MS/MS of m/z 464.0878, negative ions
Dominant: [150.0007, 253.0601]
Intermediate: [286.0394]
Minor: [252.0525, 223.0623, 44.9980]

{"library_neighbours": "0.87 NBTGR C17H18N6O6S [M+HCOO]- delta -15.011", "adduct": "[M+HCOO]-", "candidate_formulas": "C17H17N5O6S (-0.9 ppm), C18H15F6N3S (+1.2 ppm), C22H23Cl2NOS (+4.4 ppm), C14H19Cl2N7O4 (+4.9 ppm); 119 CHNOPSFCl formulas within 5 ppm", "formula": "C17H17N5O6S", "fragments": "150.0007 C5H2N4S-", "class": "Purine nucleosides", "smiles": "O=[N+]([O-])c1ccc(CSc2ncnc3c2ncn3C2OC(CO)C(O)C2O)cc1", "instrument": "Orbitrap ID-X", "collision_energy": "60% (normalized)"}
